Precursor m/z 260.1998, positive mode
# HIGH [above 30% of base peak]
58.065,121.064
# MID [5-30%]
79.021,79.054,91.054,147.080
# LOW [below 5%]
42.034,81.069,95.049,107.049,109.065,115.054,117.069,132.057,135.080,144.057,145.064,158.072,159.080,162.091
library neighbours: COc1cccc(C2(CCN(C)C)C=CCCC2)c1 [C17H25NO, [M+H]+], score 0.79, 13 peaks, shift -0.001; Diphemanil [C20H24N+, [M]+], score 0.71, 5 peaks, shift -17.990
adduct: [M+H-H2O]+
formula: C17H27NO2
precursor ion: C17H26NO+
fragments: 147.080 C10H11O+; 121.064 C8H9O+; 91.054 C7H7+; 79.054 C6H7+; 58.065 C3H8N+
diagnostic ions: 91.054 = benzyl/tropylium; 58.065 = dimethyliminium
class: Anisoles
smiles: COc1ccc(C(CN(C)C)C2(O)CCCCC2)cc1
name: venlafaxine
instrument: Orbitrap ID-X
collision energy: NCE 60
